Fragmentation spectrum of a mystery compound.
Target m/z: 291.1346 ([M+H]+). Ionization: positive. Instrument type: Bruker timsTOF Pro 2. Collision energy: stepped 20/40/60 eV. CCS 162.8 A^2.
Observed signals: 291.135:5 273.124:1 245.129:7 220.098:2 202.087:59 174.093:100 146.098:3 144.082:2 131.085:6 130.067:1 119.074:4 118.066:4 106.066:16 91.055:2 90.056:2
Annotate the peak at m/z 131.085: C10H11+
Which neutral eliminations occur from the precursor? CH2O2 (formic acid (or H2O + CO)) to 245.129
Provide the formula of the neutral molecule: C15H18N2O4
Molecular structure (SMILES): CC(NC(=O)Cc1ccc(N2CCCC2=O)cc1)C(=O)O
